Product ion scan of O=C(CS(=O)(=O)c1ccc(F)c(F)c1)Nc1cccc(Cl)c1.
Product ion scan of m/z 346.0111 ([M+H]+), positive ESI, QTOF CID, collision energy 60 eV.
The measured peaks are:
DOMINANT: 93.0572 [C6H7N+], 113.0201 [C6H3F2+]. INTERMEDIATE: 110.9995 [C6H4Cl+], 128.0265 [C6H7ClN+], 141.0266. MINOR: 63.0230, 75.0226 [C6H3+], 151.0194.
CCS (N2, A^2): 171.1
